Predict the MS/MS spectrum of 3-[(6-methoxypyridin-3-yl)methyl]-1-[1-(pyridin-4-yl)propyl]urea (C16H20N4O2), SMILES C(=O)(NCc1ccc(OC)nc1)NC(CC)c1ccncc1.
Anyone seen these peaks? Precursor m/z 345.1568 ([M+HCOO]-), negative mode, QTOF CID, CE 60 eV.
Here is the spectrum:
**intense [>30%]** 78.0337 [C5H4N-]	108.0447 [C6H6NO-]	119.0249 [C6H3N2O-]
**moderate [5-30%]** 76.0184 [C5H2N-]	132.0318	148.0275 [C7H4N2O2-]
**faint [<5%]** 90.0211	93.0208
Ion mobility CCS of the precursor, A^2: 187.2
